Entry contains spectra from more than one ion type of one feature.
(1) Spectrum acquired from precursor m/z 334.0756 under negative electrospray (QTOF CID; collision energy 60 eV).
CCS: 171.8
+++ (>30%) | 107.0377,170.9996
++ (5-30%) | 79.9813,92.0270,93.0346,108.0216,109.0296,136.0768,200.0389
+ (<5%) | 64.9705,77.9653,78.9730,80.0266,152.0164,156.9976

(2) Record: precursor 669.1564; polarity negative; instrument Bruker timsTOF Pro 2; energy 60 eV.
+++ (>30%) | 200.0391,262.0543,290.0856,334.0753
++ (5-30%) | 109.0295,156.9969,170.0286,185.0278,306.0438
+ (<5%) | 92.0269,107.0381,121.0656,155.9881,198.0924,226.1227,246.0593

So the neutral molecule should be 335.0829 from 334.0756 as [M-H]-; 335.0818 from 669.1564 as [2M-H]-.
Based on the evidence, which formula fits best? C16H17NO5S
Which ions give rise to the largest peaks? from the [2M-H]- precursor, 334.0753 C16H16NO5S-; 290.0856 C15H16NO3S-; 262.0543 C13H12NO3S-; 200.0391 C8H10NO3S-; 170.0286 C7H8NO2S-
Which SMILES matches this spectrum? CCOc1cccc(S(=O)(=O)NCc2cccc(C(=O)O)c2)c1
